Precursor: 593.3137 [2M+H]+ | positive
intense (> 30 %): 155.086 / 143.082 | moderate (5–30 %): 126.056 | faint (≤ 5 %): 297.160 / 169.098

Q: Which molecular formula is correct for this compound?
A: C18H20N2O2
Q: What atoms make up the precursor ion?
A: C36H41N4O4+
Q: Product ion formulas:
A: 155.086 C12H11+, 143.082 C6H11N2O2+, 126.056 C6H8NO2+
Q: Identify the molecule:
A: N-[1-(naphthalen-1-yl)ethyl]-2-oxopiperidine-4-carboxamide
Q: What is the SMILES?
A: c1cc(C(C)NC(=O)C2CCNC(=O)C2)c2ccccc2c1
Q: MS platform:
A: Bruker timsTOF Pro 2
Q: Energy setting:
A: 40 eV
Q: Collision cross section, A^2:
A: 230.9
